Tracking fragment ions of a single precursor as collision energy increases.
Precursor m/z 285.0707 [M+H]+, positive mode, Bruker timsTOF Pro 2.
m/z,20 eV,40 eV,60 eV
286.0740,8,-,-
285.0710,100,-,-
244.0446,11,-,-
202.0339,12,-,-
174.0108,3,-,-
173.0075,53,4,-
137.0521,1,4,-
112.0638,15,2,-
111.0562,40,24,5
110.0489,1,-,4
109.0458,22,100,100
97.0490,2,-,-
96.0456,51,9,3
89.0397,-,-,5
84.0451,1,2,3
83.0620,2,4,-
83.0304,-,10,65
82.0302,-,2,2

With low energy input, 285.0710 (C12H14FN2O3S+) is the prominent product ion; with high energy input, 109.0458 (C7H6F+) is.
Give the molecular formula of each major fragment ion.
202.0339 C8H9FNO2S+, 173.0075 C7H6FO2S+, 112.0638 C5H8N2O+, 109.0458 C7H6F+
Elemental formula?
C12H13FN2O3S
SMILES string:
Cc1cc(F)cc(S(=O)(=O)NCc2cc(C)no2)c1
